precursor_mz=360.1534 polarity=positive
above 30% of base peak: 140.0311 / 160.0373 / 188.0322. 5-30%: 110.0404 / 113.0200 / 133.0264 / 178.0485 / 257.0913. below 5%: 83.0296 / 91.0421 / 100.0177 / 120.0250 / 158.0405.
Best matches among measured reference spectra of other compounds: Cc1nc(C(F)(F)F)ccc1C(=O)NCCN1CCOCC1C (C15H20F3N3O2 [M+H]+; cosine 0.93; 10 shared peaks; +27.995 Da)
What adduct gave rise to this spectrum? [M+H]+
Calc. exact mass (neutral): 359.1457
What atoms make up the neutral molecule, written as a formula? C16H20F3N3O3
Structure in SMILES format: Cc1nc(C(F)(F)F)ccc1C(=O)N1CCN(C(C)CC(=O)O)CC1
Which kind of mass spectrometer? Bruker timsTOF Pro 2
Energy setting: 60 eV
Collision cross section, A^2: 188.7
